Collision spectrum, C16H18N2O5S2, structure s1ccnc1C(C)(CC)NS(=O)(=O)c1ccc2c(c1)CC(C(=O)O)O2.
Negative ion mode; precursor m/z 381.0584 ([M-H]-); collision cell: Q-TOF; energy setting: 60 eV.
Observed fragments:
picco 117.0339: 17; picco 118.0420: 87; picco 119.0496: 100; picco 133.0526: 54; picco 134.0369: 25; picco 180.9965: 18; picco 196.0071: 27; picco 198.0228: 34
